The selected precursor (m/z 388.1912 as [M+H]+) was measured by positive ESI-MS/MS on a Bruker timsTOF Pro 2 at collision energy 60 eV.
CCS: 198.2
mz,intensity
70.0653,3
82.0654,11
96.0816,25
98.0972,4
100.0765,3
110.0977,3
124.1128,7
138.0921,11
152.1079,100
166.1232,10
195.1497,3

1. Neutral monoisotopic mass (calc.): 387.1826
2. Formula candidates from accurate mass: C10H29N9O3S2 (+1.2 ppm), C20H26ClN5O (+3.4 ppm), C15H26FN7O2S (-3.5 ppm); 78 CHNOPSFCl formulas within 10 ppm
3. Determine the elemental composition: C20H26ClN5O
4. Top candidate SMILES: Cn1c(CN2CCC(N3CCCCC3=O)CC2)nnc1-c1ccc(Cl)cc1
